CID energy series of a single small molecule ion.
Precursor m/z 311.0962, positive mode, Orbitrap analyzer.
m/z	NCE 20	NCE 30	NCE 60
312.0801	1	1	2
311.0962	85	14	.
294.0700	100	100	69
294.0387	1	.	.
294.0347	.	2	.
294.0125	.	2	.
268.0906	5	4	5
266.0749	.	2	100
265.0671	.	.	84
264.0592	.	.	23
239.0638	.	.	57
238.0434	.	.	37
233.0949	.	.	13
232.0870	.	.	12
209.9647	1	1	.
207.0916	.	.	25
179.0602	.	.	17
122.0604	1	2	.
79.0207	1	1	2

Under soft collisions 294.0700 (C16H12N3OS+) leads; under hard collisions 266.0749 (C15H12N3S+) leads.
{"adduct": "[M+H]+", "fragments": "294.0700 C16H12N3OS+; 266.0749 C15H12N3S+; 265.0671 C15H11N3S+; 264.0592 C15H10N3S+; 238.0434 C13H8N3S+", "formula": "C16H14N4OS", "smiles": "NC(=O)c1sc2nc3c(c(-c4cccnc4)c2c1N)CCC3"}
